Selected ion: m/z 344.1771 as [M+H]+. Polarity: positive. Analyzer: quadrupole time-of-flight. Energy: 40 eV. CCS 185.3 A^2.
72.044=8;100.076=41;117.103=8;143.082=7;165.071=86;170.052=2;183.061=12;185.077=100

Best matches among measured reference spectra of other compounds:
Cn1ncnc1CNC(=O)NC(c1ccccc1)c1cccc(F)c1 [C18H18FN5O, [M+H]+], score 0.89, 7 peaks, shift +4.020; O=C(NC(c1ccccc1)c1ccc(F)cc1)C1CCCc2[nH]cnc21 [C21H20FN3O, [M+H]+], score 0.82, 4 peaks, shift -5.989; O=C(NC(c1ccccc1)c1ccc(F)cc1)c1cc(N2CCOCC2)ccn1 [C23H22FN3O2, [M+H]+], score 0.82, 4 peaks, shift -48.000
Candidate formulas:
C19H22FN3O2 (+0.6 ppm), C11H26FN5O4S (+2.5 ppm), C19H25N3OS (-5.9 ppm); 42 CHNOPSFCl formulas within 10 ppm
State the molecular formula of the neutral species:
C19H22FN3O2
Putative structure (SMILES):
CN(C)C(=O)CCNC(=O)NC(c1ccccc1)c1cccc(F)c1
